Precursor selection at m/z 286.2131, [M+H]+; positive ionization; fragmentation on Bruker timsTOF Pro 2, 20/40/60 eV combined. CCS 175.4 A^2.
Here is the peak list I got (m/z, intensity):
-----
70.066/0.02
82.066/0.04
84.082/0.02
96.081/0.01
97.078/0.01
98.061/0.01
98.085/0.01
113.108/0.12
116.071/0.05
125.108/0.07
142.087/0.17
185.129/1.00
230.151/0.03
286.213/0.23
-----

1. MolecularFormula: C14H27N3O3
2. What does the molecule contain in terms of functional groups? amide, methoxy, tertiary amine, piperazine
3. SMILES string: COCC(=O)N1CCN(C(C)C(=O)NC(C)(C)C)CC1
4. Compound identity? N-tert-butyl-2-[4-(2-methoxyacetyl)piperazin-1-yl]propanamide
